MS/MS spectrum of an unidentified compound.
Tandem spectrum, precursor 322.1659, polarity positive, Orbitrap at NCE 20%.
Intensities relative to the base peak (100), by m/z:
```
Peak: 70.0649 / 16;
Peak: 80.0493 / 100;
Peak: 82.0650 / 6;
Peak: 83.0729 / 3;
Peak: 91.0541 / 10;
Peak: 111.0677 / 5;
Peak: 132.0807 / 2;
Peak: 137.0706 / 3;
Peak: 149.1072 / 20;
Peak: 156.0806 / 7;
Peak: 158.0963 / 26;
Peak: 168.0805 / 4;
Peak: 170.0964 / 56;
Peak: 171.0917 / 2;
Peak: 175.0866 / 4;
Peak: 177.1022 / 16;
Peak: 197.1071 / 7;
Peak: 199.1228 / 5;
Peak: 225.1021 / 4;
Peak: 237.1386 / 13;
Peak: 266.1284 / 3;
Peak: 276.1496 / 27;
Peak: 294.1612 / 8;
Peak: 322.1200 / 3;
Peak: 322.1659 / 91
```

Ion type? [M+H]+. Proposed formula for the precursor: C18H20N5O+. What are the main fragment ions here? 177.1022 C10H13N2O+, 149.1072 C9H13N2+, 82.0650 C5H8N+, 80.0493 C5H6N+, 70.0649 C4H8N+. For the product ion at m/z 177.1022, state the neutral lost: C8H7N3. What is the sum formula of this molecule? C18H19N5O. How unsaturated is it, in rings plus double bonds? 12. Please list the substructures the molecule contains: amide, benzene ring, pyrrolidine. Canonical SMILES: c1(-c2ccccc2)cn(C2CCN(C(=O)Cn3cccc3)C2)nn1.
